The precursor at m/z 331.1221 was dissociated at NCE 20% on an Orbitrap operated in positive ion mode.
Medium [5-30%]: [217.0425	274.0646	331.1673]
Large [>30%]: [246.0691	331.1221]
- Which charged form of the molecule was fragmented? [M+H]+
- Predicted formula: C16H18N4O2S
- Identify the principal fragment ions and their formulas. 274.0646 C13H12N3O2S+, 246.0691 C12H12N3OS+, 217.0425 C11H9N2OS+
- Groups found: amide, thioether, benzene ring, imidazole
- SMILES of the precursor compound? C=CCNC(=O)CNC(=O)c1cccc(-n2ccnc2SC)c1
